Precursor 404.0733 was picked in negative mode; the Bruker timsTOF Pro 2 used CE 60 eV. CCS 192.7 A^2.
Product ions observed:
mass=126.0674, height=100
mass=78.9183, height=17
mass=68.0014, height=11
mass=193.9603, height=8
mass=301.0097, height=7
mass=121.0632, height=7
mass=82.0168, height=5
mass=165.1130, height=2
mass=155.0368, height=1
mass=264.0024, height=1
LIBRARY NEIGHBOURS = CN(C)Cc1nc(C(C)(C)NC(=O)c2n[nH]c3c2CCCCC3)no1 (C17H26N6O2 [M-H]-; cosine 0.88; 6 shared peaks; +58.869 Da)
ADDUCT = [M-H]-
FORMULA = C17H20BrN5O2
FRAGMENTS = 126.0674 C5H8N3O-, 78.9183 Br-, 68.0014 C2N2O-
DIAGNOSTIC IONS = 78.9183 = bromide
GROUPS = amide, tertiary amine, benzene ring, indole, aryl bromide
SMILES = CN(C)Cc1nc(C(C)(C)NC(=O)c2cc3ccc(Br)cc3[nH]2)no1
